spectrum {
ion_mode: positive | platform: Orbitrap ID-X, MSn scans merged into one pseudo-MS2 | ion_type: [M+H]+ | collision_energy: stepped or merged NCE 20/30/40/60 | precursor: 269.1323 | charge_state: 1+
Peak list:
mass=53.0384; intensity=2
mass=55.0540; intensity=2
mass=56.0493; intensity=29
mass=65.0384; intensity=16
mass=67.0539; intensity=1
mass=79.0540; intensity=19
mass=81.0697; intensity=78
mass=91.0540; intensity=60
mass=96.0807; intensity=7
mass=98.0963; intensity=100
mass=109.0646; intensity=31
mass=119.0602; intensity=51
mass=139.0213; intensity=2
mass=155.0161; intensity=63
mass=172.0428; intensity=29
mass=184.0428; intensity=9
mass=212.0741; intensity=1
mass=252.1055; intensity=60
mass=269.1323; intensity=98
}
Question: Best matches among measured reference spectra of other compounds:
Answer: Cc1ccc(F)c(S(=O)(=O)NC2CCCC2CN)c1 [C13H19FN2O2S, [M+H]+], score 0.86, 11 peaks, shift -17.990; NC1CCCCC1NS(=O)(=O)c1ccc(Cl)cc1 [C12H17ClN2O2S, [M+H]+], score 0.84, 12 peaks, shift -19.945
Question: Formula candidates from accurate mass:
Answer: C13H17F5 (-0.1 ppm), C13H20N2O2S (+1.8 ppm), C10H21FN2O3S (-2.5 ppm), C11H25O3PS (-4.4 ppm); 11 CHNOPSFCl formulas within 5 ppm
Question: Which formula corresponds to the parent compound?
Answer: C13H20N2O2S
Question: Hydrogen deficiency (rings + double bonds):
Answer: 5
Question: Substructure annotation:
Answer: primary amine, sulfonamide, benzene ring
Question: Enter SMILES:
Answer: Cc1ccc(S(=O)(=O)NC2CCCCC2N)cc1
